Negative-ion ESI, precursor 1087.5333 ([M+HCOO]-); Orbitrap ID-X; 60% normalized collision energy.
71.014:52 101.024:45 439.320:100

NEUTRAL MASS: 1042.5349
FORMULA: C52H82O21
FRAGMENTS: 101.024 C4H5O3-; 71.014 C3H3O2-
NP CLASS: Terpenoids > Triterpenoids
GROUPS: ester; alcohol; glycoside
SMILES: C=C1CCC2(C(=O)OC3OC(CO)C(O)C(O)C3O)CCC3(C)C(=CCC4C5(C)CCC(OC6OC(CO)C(OC7OC(C)C(O)C(O)C7O)C(OC7OCC(O)C(O)C7O)C6O)C(C)(C)C5CCC43C)C2C1
REPORTED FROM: Euptelea polyandra
